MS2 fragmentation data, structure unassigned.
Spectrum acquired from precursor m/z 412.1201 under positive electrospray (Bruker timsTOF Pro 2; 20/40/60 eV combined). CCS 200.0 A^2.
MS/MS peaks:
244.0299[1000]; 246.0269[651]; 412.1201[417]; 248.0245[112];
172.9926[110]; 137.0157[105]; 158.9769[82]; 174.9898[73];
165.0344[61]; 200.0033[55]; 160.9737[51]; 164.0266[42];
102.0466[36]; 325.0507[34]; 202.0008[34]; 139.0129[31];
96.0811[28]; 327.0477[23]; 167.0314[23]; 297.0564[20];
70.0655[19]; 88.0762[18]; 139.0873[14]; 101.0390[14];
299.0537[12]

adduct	[M+H]+
formula	C19H23Cl2N3O3
groups	amide, lactam, tertiary amine, benzene ring, morpholine, aryl chloride
smiles	c1(Cl)cc(Cl)cc(C(C(=O)NC2CCN(C3CC3)C2=O)N2CCOCC2)c1
